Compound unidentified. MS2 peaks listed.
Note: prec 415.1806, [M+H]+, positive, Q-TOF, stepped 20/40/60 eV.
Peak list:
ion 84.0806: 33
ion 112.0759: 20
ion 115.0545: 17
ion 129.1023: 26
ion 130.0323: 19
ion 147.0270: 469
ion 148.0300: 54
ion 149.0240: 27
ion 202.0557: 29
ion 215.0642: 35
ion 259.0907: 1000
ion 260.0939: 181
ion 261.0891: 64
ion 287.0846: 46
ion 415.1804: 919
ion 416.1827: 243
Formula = C21H26N4O3S
Groups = amide; aniline nitrogen; benzene ring; morpholine; pyrrolidine; thiazole
Smiles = CC1(C(N)=O)CCN(C(=O)Cc2sc(N3CCOCC3)nc2-c2ccccc2)C1
Name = 3-methyl-1-{2-[2-(morpholin-4-yl)-4-phenyl-1,3-thiazol-5-yl]acetyl}pyrrolidine-3-carboxamide
